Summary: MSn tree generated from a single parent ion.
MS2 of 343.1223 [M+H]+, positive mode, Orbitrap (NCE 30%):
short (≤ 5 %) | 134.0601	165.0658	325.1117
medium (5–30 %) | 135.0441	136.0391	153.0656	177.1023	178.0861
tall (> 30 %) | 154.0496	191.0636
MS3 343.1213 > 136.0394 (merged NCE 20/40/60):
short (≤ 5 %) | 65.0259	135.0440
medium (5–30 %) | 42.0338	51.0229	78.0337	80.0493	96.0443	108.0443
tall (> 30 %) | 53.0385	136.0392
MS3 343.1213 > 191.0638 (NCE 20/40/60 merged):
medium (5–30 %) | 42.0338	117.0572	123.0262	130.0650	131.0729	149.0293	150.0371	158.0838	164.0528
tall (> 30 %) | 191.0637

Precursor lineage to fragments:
C17H19N4O2S+ -(C10H13N3S)-> C7H6NO2+
C17H19N4O2S+ -(C7H8N2O2)-> C10H11N2S+
formula: C17H18N4O2S
smiles: Cn1cc(-c2ccc(CCNC(=O)c3cccn(C)c3=O)s2)cn1
name: 1-methyl-N-{2-[5-(1-methyl-1H-pyrazol-4-yl)thiophen-2-yl]ethyl}-2-oxo-1,2-dihydropyridine-3-carboxamide
